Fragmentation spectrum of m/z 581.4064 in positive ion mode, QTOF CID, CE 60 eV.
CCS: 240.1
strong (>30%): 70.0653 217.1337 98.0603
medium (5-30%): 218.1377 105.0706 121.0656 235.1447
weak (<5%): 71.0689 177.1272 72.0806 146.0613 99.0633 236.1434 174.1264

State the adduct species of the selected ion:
[2M+H]+
What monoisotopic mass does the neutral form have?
290.1994
What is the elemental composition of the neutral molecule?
C17H26N2O2
Precursor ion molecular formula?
C34H53N4O4+
Product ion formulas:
217.1337 C13H17N2O+, 98.0603 C5H8NO+, 70.0653 C4H8N+
Compound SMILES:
CC(C)(C)OCc1cccc(CNC(=O)N2CCCC2)c1
